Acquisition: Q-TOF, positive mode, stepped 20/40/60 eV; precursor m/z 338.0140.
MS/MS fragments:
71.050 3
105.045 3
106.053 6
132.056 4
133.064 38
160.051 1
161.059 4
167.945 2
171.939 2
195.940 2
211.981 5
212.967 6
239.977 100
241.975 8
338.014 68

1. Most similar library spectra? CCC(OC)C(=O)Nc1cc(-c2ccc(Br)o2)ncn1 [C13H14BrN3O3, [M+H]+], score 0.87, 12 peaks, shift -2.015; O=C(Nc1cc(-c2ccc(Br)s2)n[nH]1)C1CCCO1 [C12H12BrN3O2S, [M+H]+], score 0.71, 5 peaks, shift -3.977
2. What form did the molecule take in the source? [M+H]+
3. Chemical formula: C13H12BrN3O3
4. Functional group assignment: amide; furan; pyrimidine; aryl bromide
5. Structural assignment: O=C(Nc1cc(-c2ccc(Br)o2)ncn1)C1CCCO1
